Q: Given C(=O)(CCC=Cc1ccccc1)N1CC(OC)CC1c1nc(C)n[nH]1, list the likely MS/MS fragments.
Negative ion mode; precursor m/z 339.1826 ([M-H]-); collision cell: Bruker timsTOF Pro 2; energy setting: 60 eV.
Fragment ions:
5-30% at m/z 82.042 [C3H4N3-] 91.030 [C5H3N2-] 96.057 [C4H6N3-] 108.056 [C5H6N3-] 120.056 [C6H6N3-] 121.064 132.057 [C7H6N3-] 181.109 [C8H13N4O-].
>30% at m/z 107.037 [C4H3N4-] 122.072 [C6H8N3-] 147.067 [C7H7N4-] 149.083 [C7H9N4-].
CCS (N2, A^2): 187.4
